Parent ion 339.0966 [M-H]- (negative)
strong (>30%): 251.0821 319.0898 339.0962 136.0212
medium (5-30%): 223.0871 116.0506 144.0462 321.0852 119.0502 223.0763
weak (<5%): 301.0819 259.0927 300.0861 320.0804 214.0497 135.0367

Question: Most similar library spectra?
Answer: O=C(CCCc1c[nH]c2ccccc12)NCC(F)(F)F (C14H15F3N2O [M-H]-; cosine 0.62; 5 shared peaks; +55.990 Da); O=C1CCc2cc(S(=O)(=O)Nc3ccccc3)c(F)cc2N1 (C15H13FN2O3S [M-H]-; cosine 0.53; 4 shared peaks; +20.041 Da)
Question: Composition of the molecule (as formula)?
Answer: C16H15F3N2O3
Question: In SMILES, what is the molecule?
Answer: O=C(NCc1ccccc1CO)c1cccc(OCC(F)(F)F)n1
Question: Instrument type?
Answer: Bruker timsTOF Pro 2
Question: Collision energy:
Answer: stepped 20/40/60 eV
Question: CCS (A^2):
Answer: 184.3
